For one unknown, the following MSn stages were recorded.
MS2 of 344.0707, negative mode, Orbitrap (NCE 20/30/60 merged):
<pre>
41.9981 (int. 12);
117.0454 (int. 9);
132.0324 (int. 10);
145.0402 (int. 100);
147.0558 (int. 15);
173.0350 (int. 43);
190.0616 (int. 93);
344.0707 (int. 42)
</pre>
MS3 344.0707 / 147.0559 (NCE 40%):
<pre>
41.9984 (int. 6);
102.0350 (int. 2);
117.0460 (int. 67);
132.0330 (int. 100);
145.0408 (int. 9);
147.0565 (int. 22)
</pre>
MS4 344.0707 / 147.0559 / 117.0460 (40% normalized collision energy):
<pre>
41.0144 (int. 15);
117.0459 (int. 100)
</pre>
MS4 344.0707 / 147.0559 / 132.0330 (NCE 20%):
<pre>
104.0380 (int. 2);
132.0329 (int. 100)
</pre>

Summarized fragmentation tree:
C16H14N3O4S-, minus C8H7NO3S gives C8H7N2O-, minus CH2O gives C7H5N2-
C16H14N3O4S-, minus C8H7NO3S gives C8H7N2O-, minus CH3 gives C7H4N2O-
Adduct: [M-H]-
Formula: C16H15N3O4S
Smiles: O=C(O)CC(NC(=O)Cn1c(=O)[nH]c2ccccc21)c1cccs1
